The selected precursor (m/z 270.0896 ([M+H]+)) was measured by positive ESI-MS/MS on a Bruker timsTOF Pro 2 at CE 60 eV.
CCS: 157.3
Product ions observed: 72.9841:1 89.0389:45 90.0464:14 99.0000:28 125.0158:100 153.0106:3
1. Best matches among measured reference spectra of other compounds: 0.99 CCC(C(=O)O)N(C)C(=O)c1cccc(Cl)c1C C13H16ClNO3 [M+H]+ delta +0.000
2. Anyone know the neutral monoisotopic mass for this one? 269.0819
3. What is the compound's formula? C13H16ClNO3
4. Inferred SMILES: Cc1c(Cl)cccc1C(=O)N(CC(=O)O)C(C)C
